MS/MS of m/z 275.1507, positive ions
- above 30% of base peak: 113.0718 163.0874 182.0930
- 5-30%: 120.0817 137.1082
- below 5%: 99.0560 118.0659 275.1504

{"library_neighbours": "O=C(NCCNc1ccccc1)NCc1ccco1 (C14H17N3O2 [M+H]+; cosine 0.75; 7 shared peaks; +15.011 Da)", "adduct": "[M+H]+", "neutral_mass": "274.1430", "formula": "C14H18N4O2", "smiles": "C(CNC(=O)NCc1cc(C)on1)Nc1ccccc1", "instrument": "Bruker timsTOF Pro 2", "collision_energy": "20 eV", "ccs": "164.1"}
